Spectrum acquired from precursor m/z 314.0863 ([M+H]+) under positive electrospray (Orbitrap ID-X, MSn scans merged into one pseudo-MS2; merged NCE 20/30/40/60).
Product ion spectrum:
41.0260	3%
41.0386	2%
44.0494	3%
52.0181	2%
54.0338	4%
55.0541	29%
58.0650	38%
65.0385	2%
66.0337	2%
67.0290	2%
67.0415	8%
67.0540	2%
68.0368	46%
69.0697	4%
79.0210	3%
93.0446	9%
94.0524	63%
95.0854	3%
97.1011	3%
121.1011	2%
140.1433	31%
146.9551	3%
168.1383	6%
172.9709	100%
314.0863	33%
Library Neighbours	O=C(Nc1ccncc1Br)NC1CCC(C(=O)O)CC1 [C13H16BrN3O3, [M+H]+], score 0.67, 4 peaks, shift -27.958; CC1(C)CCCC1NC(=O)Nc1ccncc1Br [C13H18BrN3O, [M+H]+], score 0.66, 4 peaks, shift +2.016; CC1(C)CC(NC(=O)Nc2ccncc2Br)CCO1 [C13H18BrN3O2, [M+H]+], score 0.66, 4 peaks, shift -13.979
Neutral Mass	313.0790
Formula	C13H20BrN3O
Smiles	Brc1cnn(C(C)C(=O)NCCC2CCCC2)c1
